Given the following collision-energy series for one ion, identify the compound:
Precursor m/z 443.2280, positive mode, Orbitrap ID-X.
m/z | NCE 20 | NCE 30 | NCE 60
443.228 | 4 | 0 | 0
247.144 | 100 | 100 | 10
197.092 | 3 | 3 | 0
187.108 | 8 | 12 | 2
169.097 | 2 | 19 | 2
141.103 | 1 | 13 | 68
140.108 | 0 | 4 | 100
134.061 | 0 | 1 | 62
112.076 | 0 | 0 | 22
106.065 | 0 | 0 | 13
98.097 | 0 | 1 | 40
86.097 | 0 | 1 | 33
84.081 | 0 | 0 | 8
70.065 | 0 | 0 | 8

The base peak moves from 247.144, C14H19N2O2+, at the lowest energy to 140.108, C8H14NO+, at the highest.
Question: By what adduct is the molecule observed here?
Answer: [M+H]+
Question: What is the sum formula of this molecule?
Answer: C23H30N4O5
Question: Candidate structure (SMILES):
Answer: CCC1(CC)NC(=O)N(CC(=O)N2CC(C(=O)N3CCCCC3)Oc3ccccc32)C1=O
